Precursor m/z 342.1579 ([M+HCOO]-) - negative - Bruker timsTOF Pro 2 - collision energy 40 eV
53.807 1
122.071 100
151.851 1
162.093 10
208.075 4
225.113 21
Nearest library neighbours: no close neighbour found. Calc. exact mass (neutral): 297.1590. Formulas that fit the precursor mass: C16H19N5O (+2.5 ppm), C11H25FN3O3P (-6.9 ppm), C13H25F2NO2S (+7.7 ppm); 20 CHNOPSFCl formulas within 10 ppm. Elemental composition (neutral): C16H19N5O. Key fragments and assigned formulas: 225.113 C13H13N4-; 162.093 C10H12NO-; 122.071 C6H8N3-. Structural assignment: C1c2nnc(C3CC3)n2CCN1C(C(N)=O)c1ccccc1.
